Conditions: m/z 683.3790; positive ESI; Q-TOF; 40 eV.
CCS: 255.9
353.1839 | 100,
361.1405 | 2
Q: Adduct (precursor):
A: [2M+Na]+
Q: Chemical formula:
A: C19H26N2O3
Q: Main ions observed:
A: 353.1839 C19H26N2NaO3+
